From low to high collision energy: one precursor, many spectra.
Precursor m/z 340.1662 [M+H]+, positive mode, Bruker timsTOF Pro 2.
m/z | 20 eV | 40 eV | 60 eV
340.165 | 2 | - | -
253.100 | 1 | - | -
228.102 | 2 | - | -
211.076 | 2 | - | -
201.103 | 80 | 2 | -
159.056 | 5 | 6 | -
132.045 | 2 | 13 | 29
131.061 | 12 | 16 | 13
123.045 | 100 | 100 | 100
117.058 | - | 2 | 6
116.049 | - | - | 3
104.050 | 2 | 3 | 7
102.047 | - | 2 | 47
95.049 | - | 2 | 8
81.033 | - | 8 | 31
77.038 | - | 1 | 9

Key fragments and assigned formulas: 201.103 C12H13N2O+; 132.045 C8H6NO+; 131.061 C8H7N2+; 123.045 C7H7O2+; 81.033 C5H5O+
Elemental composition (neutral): C19H21N3O3
Name: 2,5-dimethyl-N-[phenyl(5-propyl-1,2,4-oxadiazol-3-yl)methyl]furan-3-carboxamide
Structure, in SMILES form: CCCc1nc(C(NC(=O)c2cc(C)oc2C)c2ccccc2)no1
